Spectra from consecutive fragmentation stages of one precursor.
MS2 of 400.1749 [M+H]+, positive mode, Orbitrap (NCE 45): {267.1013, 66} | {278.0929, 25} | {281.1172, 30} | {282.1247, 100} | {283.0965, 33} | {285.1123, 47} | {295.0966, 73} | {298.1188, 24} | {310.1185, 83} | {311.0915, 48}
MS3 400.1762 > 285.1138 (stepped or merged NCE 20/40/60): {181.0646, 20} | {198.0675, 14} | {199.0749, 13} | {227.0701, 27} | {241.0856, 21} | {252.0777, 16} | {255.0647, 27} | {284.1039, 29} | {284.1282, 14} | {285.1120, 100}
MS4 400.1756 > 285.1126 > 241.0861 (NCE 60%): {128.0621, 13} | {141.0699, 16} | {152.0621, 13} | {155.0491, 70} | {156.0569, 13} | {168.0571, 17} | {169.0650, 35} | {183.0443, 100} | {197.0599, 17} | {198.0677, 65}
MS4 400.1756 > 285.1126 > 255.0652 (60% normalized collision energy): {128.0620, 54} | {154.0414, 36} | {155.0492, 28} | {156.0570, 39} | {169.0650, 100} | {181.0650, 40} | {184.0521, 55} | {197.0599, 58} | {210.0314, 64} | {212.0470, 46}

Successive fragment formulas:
C22H26NO6+ -(C5H9NO2)-> C17H17O4+ -(C2H4O)-> C15H13O3+
C22H26NO6+ -(C5H9NO2)-> C17H17O4+ -(C2H6)-> C15H11O4+
1. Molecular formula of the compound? C22H25NO6
2. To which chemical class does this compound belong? Hydrocarbon derivatives / Tropones
3. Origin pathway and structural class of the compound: Alkaloids > Tyrosine alkaloids > Phenethylisoquinoline alkaloids
4. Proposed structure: COc1c(OC)cc2c(c1OC)-c1ccc(OC)c(=O)cc1C(NC(C)=O)CC2
5. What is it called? colchicine
